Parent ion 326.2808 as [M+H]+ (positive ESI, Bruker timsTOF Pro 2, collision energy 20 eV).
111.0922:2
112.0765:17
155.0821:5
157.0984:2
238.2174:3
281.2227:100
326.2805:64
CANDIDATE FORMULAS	C18H35N3O2 (+1.8 ppm), C11H32FN9O (+6.6 ppm), C13H33F2N7 (-9.3 ppm), C16H34F3N3 (+9.3 ppm)
FORMULA	C18H35N3O2
PRECURSOR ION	C18H36N3O2+
FRAGMENTS	281.2227 C16H29N2O2+; 155.0821 C7H11N2O2+; 112.0765 C6H10NO+
GROUPS	amide, urea, piperidine
SMILES	CC(C)CC(NC(=O)C1CCN(C(=O)N(C)C)CC1)C(C)(C)C
